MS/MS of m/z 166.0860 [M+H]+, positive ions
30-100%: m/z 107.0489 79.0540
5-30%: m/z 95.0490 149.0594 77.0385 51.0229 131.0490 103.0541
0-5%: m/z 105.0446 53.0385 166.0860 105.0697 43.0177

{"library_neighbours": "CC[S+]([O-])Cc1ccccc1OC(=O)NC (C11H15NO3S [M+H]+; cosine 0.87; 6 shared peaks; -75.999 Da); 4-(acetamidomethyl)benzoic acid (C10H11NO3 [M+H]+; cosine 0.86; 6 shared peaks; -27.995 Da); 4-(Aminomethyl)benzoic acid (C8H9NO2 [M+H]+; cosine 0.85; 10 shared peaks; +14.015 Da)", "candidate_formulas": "C9H11NO2 (-1.5 ppm), C4H12ClN5 (+3.6 ppm)", "formula": "C9H11NO2", "fragments": "149.0594 C9H9O2+; 131.0490 C9H7O+; 103.0541 C8H7+; 79.0540 C6H7+; 77.0385 C6H5+", "class": "Organic acids and derivatives / Carboxylic acids and derivatives", "smiles": "NC(CC(=O)O)c1ccccc1", "instrument": "Orbitrap ID-X, MSn scans merged into one pseudo-MS2", "collision_energy": "stepped or merged NCE 15/20/40/60"}
